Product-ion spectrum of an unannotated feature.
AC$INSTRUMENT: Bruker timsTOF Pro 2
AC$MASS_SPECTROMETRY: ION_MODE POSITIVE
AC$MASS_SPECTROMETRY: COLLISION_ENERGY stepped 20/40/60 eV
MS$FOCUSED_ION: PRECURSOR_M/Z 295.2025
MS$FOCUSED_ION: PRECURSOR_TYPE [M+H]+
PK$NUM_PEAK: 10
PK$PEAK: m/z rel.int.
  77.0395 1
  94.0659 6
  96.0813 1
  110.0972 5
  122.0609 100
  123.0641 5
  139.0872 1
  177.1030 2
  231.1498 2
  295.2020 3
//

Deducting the [M+H]+ adduct from the precursor gives 295.2025 - 1.0073 = 294.1952 Da.
How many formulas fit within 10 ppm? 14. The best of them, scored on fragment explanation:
C16H26N2O3 +3.0 ppm, 94%
C14H23FN6 -5.4 ppm, 96%
C10H27N6O2P +6.5 ppm, 11%
C9H23FN8O2 +8.2 ppm, 11%
No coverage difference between C16H26N2O3 and C14H23FN6 was observed; formula = C16H26N2O3 (+3.0 ppm, RDBE 5).
Top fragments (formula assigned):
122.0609 C7H8NO+, loss of C9H19NO2
110.0972 C7H12N+, loss of C9H15NO3
94.0659 C6H8N+, loss of C10H19NO3
Fragment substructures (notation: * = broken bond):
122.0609 *C(=O)c1ccc(C)n1C
94.0659 *c1ccc(C)n1C
The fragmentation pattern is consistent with CCOC1CC(O)(CNC(=O)c2ccc(C)n2C)C1(C)C, formula C16H26N2O3.
